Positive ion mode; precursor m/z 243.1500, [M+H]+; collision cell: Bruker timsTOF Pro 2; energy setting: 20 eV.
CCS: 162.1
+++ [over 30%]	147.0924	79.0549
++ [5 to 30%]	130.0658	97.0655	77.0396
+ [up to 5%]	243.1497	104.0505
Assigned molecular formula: C15H18N2O. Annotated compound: 4-(1-{[(1S,4R)-4-(hydroxymethyl)cyclopent-2-en-1-yl]amino}ethyl)benzonitrile. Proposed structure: CC(NC1C=CC(CO)C1)c1ccc(C#N)cc1.
